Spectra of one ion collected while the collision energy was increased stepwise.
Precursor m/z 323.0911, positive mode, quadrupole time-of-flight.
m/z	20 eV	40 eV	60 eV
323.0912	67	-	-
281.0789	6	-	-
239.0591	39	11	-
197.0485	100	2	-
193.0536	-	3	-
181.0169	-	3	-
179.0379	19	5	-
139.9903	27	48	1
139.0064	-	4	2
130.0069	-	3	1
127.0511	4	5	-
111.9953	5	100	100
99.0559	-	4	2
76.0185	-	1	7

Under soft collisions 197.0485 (C9H10ClN2O+) leads; under hard collisions 111.9953 (C5H3ClN+) leads.
- Precursor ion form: [M+H]+
- Annotate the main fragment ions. 239.0591 C11H12ClN2O2+, 197.0485 C9H10ClN2O+, 179.0379 C9H8ClN2+, 139.9903 C6H3ClNO+, 111.9953 C5H3ClN+
- Which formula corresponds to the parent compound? C14H15ClN4O3
- Canonical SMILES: Cc1nnc(C2CN(C(=O)c3ccc(Cl)cn3)CC(C)O2)o1
